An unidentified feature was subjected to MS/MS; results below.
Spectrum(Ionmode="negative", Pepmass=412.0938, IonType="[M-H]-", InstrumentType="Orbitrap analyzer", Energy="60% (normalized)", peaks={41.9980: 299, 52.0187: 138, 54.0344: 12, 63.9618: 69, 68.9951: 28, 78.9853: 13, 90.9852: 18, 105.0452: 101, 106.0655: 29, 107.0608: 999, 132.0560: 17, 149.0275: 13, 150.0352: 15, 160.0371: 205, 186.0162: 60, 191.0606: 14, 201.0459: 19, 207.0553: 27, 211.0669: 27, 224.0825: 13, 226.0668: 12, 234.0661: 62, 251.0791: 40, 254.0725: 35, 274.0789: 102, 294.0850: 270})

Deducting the [M-H]- adduct from the precursor gives 412.0938 + 1.0073 = 413.1011 Da.
Formula: C18H18F3N3O3S, -2.5 ppm, RDBE 10 (one of 107 candidates at 5 ppm).
Major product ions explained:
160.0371 C7H5F3N-, loss of C11H12N2O3S
107.0608 C6H7N2-, loss of C12H10F3NO3S
105.0452 C6H5N2-, loss of C12H12F3NO3S
63.9618 O2S-, loss of C18H17F3N3O
41.9980 CNO-, loss of C17H17F3N2O2S; cyanate
Formula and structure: C18H18F3N3O3S; O=C(Nc1ccccc1C(F)(F)F)c1c2c(nn1C1CCS(=O)(=O)C1)CCC2
A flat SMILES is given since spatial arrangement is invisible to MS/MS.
